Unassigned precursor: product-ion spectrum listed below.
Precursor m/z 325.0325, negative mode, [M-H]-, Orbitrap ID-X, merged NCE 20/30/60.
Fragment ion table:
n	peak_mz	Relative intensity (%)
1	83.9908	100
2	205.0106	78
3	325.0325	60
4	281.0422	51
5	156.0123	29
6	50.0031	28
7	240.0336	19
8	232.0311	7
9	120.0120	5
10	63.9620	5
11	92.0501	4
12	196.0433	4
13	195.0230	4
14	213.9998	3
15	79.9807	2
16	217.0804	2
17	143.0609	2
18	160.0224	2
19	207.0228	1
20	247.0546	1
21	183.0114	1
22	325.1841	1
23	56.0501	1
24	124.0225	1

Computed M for [M-H]-: 325.0325 + 1.0073 = 326.0398
Formula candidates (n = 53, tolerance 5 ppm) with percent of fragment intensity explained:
C11H8F2N6O2S +0.1 ppm, 99%
C13H14N2O4S2 +0.9 ppm, 100%
C10H15FN2O5S2 -2.7 ppm, 99%
Going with C13H14N2O4S2 here - most fragments fit it, +0.9 ppm off, RDBE 8.
Fragment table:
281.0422 C12H13N2O2S2-, loss of carbon dioxide (CO2)
240.0336 C10H10NO4S-, loss of C3H3NS
205.0106 C6H9N2O2S2-, loss of C7H4O2
156.0123 C6H6NO2S-, loss of C7H7NO2S
120.0120 C3H6NO2S-, loss of C10H7NO2S
83.9908 C3H2NS-, loss of C10H11NO4S
63.9620 O2S-, loss of C13H13N2O2S
Hence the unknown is CC(C)(NS(=O)(=O)c1cccc(C(=O)O)c1)c1nccs1, corresponding to C13H14N2O4S2.
